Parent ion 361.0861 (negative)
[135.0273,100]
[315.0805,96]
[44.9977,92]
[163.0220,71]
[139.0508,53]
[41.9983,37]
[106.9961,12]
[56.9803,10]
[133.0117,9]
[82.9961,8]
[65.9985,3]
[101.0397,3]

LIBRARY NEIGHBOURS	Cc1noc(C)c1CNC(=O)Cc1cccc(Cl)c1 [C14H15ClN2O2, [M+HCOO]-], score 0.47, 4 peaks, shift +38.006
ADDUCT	[M+HCOO]-
FORMULA	C16H16N2O3S
PRECURSOR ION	C17H17N2O5S-
NEUTRAL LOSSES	CH2O2 (formic acid from the adduct) to 315.0805
SMILES	Cc1noc(C)c1C(=O)NCC(c1ccco1)c1cccs1
INSTRUMENT	Orbitrap ID-X, MSn scans merged into one pseudo-MS2
COLLISION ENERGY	NCE 15/20/40/60 merged
